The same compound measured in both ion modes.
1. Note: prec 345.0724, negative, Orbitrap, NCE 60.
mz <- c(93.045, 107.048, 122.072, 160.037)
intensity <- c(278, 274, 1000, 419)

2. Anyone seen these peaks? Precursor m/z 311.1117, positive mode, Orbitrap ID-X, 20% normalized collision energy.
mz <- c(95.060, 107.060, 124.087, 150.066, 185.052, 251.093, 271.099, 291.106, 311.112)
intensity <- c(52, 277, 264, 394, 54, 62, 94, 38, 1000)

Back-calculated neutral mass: 310.1030 from 345.0724 as [M+Cl]-; 310.1044 from 311.1117 as [M+H]+.
- Formula: C14H13F3N4O
- MS2 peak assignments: from the [M+Cl]- precursor, 160.037 C7H5F3N-; 122.072 C6H8N3-; 107.048 C5H5N3-; 93.045 C5H5N2-
- Structure, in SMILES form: FC(F)(F)c1ccccc1NC(=O)N1CCc2nc[nH]c2C1
- What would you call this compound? N-[2-(TRIFLUOROMETHYL)PHENYL]-1H,4H,5H,6H,7H-IMIDAZO[4,5-C]PYRIDINE-5-CARBOXAMIDE
